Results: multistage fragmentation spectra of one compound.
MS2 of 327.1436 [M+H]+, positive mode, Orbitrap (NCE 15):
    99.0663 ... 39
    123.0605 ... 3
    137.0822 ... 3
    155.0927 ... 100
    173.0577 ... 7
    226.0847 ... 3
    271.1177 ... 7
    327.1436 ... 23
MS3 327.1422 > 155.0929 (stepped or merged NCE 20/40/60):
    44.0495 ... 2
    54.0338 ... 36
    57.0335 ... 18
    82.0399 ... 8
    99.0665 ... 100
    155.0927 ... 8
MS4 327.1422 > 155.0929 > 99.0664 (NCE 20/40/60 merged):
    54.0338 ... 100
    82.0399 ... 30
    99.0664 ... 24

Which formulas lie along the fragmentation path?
C15H18F3N4O+ -(C9H7F3)-> C6H11N4O+ -(C3H4O)-> C3H7N4+
{"formula": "C15H17F3N4O", "smiles": "C(C)(c1ccc(C(F)(F)F)cc1)n1cc(CNC(=O)CC)nn1"}
